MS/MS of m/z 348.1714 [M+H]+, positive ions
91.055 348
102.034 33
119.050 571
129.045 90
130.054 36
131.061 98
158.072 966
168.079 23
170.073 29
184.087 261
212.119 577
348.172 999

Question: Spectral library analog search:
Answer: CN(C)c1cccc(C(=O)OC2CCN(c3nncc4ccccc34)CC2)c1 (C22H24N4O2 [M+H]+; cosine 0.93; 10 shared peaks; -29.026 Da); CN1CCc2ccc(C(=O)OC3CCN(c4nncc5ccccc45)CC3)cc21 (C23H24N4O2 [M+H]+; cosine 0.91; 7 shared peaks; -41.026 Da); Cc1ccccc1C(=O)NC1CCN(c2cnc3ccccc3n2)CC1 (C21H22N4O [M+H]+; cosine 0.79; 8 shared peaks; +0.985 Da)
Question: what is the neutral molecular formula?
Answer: C21H21N3O2
Question: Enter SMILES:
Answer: Cc1ccccc1C(=O)OC1CCN(c2nncc3ccccc23)CC1
Question: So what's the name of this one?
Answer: 1-(phthalazin-1-yl)piperidin-4-yl 2-methylbenzoate
Question: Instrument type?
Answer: Bruker timsTOF Pro 2
Question: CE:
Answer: stepped 20/40/60 eV
Question: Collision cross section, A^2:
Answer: 185.7
